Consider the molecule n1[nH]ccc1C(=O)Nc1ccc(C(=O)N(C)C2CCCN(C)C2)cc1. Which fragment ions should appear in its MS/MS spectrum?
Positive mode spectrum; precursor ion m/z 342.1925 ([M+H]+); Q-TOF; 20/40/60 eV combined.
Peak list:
Abundant [> 30 %]: [214.0622, 342.1932, 98.0973]
Less abundant [5–30 %]: [121.0305, 120.0454, 95.0248]
Low abundance [≤ 5 %]: [92.0501, 93.0343]
CCS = 179.3
